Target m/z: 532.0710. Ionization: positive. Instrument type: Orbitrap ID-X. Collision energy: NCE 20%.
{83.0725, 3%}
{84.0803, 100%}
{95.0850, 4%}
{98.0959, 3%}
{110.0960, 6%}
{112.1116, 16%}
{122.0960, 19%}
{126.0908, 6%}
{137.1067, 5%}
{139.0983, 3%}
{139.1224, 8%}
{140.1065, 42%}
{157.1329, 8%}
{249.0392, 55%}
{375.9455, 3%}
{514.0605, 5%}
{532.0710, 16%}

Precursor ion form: [M+H]+. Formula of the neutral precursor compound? C21H21F3IN3O2. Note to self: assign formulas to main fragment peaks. 249.0392 C13H6F3NO+; 157.1329 C8H17N2O+; 140.1065 C8H14NO+; 139.1224 C8H15N2+; 122.0960 C8H12N+; 112.1116 C7H14N+; 110.0960 C7H12N+; 84.0803 C5H10N+. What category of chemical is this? Benzenoids > Benzene and substituted derivatives > Benzoic acids and derivatives. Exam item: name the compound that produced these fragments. Cobimetinib. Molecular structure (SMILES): c1(Nc2c(C(=O)N3CC(O)(C4CCCCN4)C3)ccc(F)c2F)ccc(I)cc1F.
